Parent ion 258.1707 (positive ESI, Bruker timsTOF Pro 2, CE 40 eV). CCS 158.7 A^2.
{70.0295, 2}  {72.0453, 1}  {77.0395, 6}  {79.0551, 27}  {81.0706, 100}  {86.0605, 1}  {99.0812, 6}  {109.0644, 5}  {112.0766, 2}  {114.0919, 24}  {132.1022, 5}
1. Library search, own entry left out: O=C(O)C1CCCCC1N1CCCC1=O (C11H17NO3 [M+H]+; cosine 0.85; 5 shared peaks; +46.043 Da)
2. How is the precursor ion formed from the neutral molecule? [M+H]+
3. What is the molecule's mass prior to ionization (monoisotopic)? 257.1627
4. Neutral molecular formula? C13H23NO4
5. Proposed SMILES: CCC1CCC(C(=O)N2CCOC(C(C)O)C2)O1
